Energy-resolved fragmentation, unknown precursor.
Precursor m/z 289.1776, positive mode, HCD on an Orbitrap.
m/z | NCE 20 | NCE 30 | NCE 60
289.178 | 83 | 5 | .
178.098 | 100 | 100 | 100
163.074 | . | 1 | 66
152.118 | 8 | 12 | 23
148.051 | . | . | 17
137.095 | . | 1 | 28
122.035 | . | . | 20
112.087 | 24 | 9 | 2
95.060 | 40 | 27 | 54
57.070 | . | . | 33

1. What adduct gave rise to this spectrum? [M+H]+
2. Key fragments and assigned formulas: 178.098 C9H12N3O+; 163.074 C8H9N3O+; 152.118 C8H14N3+; 137.095 C7H11N3+; 122.035 C5H4N3O+; 112.087 C5H10N3+; 95.060 C5H7N2+; 57.070 C4H9+
3. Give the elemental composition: C14H20N6O
4. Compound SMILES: Cn1cc(CNC(=O)Nc2cnc(C(C)(C)C)nc2)cn1
